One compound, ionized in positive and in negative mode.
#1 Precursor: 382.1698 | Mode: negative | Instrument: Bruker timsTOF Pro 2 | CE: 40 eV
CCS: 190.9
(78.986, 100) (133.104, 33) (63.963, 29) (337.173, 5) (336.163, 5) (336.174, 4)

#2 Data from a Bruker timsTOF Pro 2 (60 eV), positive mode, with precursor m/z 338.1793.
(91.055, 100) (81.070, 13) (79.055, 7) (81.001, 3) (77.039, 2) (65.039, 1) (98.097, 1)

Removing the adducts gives 337.1716 from 382.1698 as [M+HCOO]-; 337.1720 from 338.1793 as [M+H]+.
Molecular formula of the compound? C18H27NO3S. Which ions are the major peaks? from the [M+HCOO]- precursor, 337.173 C18H27NO3S-, 336.163 C18H26NO3S-, 133.104 C10H13-, 78.986 CH3O2S-, 63.963 O2S-. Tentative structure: CCCC(C(=O)NC1CCCC(S(C)(=O)=O)C1)c1ccccc1.
